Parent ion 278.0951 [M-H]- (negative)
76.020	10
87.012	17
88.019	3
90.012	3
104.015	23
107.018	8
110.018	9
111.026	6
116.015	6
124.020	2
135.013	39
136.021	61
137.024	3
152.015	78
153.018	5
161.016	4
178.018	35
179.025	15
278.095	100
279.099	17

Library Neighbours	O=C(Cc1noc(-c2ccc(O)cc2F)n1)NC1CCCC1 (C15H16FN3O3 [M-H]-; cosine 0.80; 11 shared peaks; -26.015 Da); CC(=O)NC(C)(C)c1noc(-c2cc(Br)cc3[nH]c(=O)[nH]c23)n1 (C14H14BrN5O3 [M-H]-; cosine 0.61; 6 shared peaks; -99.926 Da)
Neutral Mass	279.1019
Formula	C13H14FN3O3
Fragments	178.018 C8H3FN2O2-; 161.016 C8H2FN2O-; 111.026 C6H4FO-
Rdbe	8
Smiles	CC(=O)NC(C)(C)c1noc(-c2ccc(O)cc2F)n1
Name	N-{2-[5-(2-fluoro-4-hydroxyphenyl)-1,2,4-oxadiazol-3-yl]propan-2-yl}acetamide
Instrument	Bruker timsTOF Pro 2
Collision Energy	stepped 20/40/60 eV
Ccs	167.1
